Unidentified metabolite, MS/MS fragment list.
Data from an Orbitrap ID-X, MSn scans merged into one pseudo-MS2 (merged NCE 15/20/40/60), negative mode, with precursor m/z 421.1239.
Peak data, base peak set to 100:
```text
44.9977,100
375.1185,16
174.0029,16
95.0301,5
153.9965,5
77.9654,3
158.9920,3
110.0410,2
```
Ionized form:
[M+HCOO]-
Formula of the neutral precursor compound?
C19H21FN2O3S
Annotation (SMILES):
O=C(NCc1ccccc1)C1CCN(S(=O)(=O)c2ccccc2F)CC1
